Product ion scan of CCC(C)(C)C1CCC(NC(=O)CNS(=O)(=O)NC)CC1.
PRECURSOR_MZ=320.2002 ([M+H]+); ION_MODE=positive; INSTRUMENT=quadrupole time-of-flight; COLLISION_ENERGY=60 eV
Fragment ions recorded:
strong (>30%): 83.0862 [C6H11+] 97.1023 [C7H13+] 109.0072
medium (5-30%): 69.0705 [C5H9+] 71.0865 [C5H11+] 75.0572 [C2H7N2O+] 79.9809 [H2NO2S+] 95.0866 [C7H11+]
Collision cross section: 185.7
